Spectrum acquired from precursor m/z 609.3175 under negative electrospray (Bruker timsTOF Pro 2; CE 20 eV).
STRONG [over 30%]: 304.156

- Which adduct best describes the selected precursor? [2M-H]-
- What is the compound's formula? C17H23NO4
- Fragment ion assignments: 304.156 C17H22NO4-
